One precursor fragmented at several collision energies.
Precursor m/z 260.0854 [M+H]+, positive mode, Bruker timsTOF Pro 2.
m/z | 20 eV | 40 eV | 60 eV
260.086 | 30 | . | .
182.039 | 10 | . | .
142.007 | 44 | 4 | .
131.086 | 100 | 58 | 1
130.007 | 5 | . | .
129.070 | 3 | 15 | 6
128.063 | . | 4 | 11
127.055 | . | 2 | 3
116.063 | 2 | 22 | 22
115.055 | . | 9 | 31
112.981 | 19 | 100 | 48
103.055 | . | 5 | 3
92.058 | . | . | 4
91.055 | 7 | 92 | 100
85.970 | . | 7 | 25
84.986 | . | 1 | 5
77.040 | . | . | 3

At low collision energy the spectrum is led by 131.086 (C10H11+); at high energy, 91.055 (C7H7+) takes over.
{"formula": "C13H13N3OS", "smiles": "O=C(c1cnsn1)N1CCCC1c1ccccc1"}
